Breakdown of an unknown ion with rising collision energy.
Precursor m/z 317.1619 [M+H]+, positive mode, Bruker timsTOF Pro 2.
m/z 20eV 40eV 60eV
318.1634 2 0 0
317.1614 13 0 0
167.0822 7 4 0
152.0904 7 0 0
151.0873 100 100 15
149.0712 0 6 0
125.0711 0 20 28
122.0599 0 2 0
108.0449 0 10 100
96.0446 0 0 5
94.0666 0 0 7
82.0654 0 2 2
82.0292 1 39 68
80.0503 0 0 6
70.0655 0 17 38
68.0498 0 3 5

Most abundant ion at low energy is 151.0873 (C8H11N2O+); at high energy it is 108.0449 (C6H6NO+).
Formula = C16H20N4O3
Smiles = CC(=O)NCc1cc(OC2CCN(Cc3cocn3)C2)ccn1
